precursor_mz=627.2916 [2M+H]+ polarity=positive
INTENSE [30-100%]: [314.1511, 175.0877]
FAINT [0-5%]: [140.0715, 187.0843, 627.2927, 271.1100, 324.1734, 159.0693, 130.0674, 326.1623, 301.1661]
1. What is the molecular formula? C17H19N3O3
2. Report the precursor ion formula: C34H39N6O6+
3. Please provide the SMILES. O=C(NCc1cc(=O)[nH]c2ccccc12)C12CNCC1COC2
4. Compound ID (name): rac-(3aR,6aR)-N-[(2-oxo-1,2-dihydroquinolin-4-yl)methyl]-hexahydro-1H-furo[3,4-c]pyrrole-3a-carboxamide
5. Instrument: Bruker timsTOF Pro 2
6. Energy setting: 20/40/60 eV combined
7. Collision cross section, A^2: 245.2
